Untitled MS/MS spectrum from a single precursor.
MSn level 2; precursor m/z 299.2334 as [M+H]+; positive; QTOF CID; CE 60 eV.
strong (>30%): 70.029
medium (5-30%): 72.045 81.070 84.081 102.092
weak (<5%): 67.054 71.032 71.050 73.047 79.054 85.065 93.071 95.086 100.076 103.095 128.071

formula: C16H30N2O3
smiles: C(NC(=O)N1CCOCC1C)C1CCCOC1C(C)(C)C
